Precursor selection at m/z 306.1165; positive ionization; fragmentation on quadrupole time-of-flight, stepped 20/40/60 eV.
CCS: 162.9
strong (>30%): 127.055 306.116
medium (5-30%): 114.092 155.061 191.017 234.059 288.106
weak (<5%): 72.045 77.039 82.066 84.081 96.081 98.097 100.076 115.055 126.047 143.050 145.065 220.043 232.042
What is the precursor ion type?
[M+H]+
Elemental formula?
C16H19NO3S
Give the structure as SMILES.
O=S(=O)(c1cccc2ccccc12)N1CCCC(CO)C1
